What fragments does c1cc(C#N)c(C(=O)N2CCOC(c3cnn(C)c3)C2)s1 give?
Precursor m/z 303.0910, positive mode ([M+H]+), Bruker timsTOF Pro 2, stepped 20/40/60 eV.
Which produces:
strong (>30%): 135.986 303.091
medium (5-30%): 216.059 177.048 221.038 83.060 136.087 179.029
Ion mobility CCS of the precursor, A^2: 160.9
